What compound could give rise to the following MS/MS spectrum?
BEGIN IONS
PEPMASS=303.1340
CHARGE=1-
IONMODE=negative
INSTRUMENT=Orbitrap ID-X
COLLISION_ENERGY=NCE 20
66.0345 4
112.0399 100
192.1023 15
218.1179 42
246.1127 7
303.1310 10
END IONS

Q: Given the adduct [M-H]-, what is the neutral mass? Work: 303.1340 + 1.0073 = 304.1413 Da.
Of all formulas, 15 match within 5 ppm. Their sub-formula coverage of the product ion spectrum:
C10H21N6O3P 0.0 ppm, 100%
C11H21ClN6O2 -0.6 ppm, 100%
C9H17FN8O3 +1.7 ppm, 100%
C16H20N2O4 -3.4 ppm, 100%
C14H19F3N2O2 +4.6 ppm, 96%
Result: C16H20N2O4 (-3.4 ppm, RDBE 8). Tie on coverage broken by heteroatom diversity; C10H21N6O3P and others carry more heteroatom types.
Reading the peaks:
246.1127 C14H16NO3-, loss of C2H3NO
218.1179 C13H16NO2-, loss of C3H3NO2
192.1023 C11H14NO2-, loss of C5H5NO2
112.0399 C5H6NO2-, loss of C11H13NO2
66.0345 C4H4N-, loss of C12H15NO4
Compound: CCCCOc1ccc(NC(=O)N2CC3CC2C(=O)O3)cc1; Formula: C16H20N2O4
